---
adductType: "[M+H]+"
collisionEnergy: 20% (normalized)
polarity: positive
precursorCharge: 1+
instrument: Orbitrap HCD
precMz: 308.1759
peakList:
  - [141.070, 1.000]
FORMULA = C19H21N3O
PRECURSOR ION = C19H22N3O+
SMILES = c1cccc2c(CN(C)C(=O)c3cc(C(C)C)[nH]n3)cccc12
